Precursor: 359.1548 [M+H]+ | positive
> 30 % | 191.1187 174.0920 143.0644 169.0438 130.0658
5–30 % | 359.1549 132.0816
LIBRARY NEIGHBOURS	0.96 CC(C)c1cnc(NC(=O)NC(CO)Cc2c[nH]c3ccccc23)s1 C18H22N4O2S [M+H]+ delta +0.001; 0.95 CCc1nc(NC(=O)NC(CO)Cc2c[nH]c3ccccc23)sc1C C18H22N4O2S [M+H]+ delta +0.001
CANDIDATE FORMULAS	C23H19FN2O (-1.7 ppm), C18H22N4O2S (+3.3 ppm), C15H26ClF3N2S (+5.0 ppm), C15H23F5N2S (-7.5 ppm), C12H27N2O8P (-8.3 ppm); 75 CHNOPSFCl formulas within 10 ppm
FORMULA	C18H22N4O2S
PRECURSOR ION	C18H23N4O2S+
GROUPS	alcohol, urea, benzene ring, indole, thiazole
SMILES	c1(CCC)cnc(NC(=O)NC(CO)Cc2c[nH]c3ccccc23)s1
INSTRUMENT	Bruker timsTOF Pro 2
COLLISION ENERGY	20 eV
CCS	182.8
